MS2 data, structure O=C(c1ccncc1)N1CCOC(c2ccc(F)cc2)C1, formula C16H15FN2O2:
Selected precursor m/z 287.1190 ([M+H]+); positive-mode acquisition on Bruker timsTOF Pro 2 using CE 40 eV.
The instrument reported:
79.0424 | 72; 80.0501 | 100; 93.0579 | 19; 94.0657 | 45; 106.0657 | 6; 107.0372 | 5; 108.0449 | 9 = C6H6NO+; 109.0463 | 14 = C7H6F+; 119.0610 | 11; 121.0765 | 60 = C7H9N2+; 122.0609 | 6; 123.0608 | 7 = C8H8F+; 135.0557 | 9 = C7H7N2O+; 137.0695 | 5 = C7H9N2O+; 147.0560 | 12; 149.0713 | 15 = C8H9N2O+; 165.0664 | 8 = C8H9N2O2+; 188.0875 | 6; 259.1261 | 5 = C15H16FN2O+; 287.1197 | 28 = C16H16FN2O2+
Ion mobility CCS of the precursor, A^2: 174.2
